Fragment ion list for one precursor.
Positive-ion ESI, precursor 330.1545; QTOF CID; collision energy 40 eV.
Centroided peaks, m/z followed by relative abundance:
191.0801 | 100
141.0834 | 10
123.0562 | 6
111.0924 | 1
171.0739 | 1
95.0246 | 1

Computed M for [M+H]+: 330.1545 - 1.0073 = 329.1472
formula_candidates=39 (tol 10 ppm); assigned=C14H18F3N5O; error=+2.7 ppm; rdbe=7
Breaking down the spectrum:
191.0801 C8H10F3N2+, loss of C6H9N3O
123.0562 C6H7N2O+, loss of C8H12F3N3
Candidate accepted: CCn1ccc(C(=O)NC(c2c(C)nn(C)c2C)C(F)(F)F)n1, C14H18F3N5O.
